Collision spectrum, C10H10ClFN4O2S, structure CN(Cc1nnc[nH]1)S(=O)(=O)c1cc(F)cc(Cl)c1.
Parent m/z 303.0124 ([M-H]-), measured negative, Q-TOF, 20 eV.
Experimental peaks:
Moderate (5-30%): m/z 158.018; 239.050
Major (above 30% of base peak): m/z 221.980 [C7H6ClFNO2S-]
Ion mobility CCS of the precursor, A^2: 167.7
